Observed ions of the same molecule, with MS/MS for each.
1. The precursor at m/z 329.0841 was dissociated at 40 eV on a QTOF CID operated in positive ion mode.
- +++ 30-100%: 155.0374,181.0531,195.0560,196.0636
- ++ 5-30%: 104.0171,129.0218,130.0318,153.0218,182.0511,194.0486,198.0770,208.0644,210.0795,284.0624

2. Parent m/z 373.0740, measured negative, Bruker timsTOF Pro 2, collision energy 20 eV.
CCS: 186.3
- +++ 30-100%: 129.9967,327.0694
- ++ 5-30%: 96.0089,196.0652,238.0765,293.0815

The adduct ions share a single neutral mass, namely 328.0768 from 329.0841 as [M+H]+, 328.0758 from 373.0740 as [M+HCOO]-.
Question: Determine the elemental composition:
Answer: C13H17ClN4O2S
Question: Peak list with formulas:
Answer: from the [M+HCOO]- precursor, 327.0694 C13H16ClN4O2S-, 238.0765 C11H13ClN3O-, 129.9967 C4H4NO2S-
Question: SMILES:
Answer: NC(=O)CSCC(=O)N1CCN(c2cc(Cl)ccn2)CC1
